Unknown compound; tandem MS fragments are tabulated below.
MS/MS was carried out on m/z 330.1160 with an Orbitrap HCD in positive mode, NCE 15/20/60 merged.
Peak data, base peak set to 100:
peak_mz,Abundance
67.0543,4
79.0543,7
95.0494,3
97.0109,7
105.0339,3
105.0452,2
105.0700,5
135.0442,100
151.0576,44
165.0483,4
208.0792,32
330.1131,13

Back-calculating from [M+H]+, 330.1160 - 1.0073 yields a neutral mass of 329.1087 Da.
28 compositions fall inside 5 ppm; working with C18H19NO3S (+0.5 ppm; RDBE 10).
Annotated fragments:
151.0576 C9H11S+, loss of C9H9NO3
135.0442 C8H7O2+, loss of C10H13NOS
97.0109 C5H5S+, loss of C13H15NO3
95.0494 C6H7O+, loss of C12H13NO2S
79.0543 C6H7+, loss of C12H13NO3S
67.0543 C5H7+, loss of C13H13NO3S
Structural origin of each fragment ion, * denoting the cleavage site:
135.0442 *c1ccc(C(=O)OC)cc1
97.0109 *Cc1cccs1
79.0543 *c1ccc(*)cc1
Compound: c1cc(C(=O)OC)ccc1C(=O)N(CCc1cccs1)C1CC1; Formula: C18H19NO3S
